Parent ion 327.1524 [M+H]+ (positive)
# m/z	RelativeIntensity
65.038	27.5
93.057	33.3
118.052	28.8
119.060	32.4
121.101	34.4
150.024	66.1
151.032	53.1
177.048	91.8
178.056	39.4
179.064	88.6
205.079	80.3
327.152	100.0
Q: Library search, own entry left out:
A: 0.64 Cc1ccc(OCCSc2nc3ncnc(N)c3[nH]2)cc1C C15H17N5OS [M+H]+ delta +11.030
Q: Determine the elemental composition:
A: C19H22N2OS
Q: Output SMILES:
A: CCn1c(SCCOc2ccc(C)c(C)c2)nc2ccccc21
Q: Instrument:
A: Orbitrap ID-X, MSn scans merged into one pseudo-MS2
Q: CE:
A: NCE 20/40/45/60 merged
